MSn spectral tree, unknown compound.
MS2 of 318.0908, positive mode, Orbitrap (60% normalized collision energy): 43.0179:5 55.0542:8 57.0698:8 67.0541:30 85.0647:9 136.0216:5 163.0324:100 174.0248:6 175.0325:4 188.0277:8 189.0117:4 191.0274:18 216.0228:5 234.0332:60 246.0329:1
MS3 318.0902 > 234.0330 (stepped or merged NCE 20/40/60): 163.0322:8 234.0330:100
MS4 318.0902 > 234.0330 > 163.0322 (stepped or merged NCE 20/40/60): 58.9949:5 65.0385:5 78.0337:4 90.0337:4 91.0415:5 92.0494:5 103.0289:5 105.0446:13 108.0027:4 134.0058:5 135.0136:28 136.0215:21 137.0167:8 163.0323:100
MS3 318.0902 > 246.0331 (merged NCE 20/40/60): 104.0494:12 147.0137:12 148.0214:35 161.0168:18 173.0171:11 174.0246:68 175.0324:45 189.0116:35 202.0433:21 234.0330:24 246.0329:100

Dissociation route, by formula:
C15H16N3O3S+ -(C5H8O)-> C10H8N3O2S+
C15H16N3O3S+ -(C4H8O)-> C11H8N3O2S+
Q: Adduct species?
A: [M+H]+
Q: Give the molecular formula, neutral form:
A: C15H15N3O3S
Q: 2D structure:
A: Cn1c(=O)n(CC2CCCO2)c(=O)c2c3cccnc3sc21
